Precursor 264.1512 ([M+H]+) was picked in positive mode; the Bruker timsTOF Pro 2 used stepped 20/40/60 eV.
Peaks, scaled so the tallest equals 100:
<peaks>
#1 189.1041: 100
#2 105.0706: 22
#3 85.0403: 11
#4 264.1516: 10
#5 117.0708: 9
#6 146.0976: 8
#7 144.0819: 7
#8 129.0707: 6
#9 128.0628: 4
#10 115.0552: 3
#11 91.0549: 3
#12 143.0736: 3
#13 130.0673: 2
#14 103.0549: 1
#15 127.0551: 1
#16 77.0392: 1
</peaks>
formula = C14H18FN3O
fragments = 189.1041 C11H13N2O+; 144.0819 C7H11FNO+; 85.0403 C3H5N2O+
smiles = O=C(NCC1Cc2ccccc2CN1)N1CC(F)C1
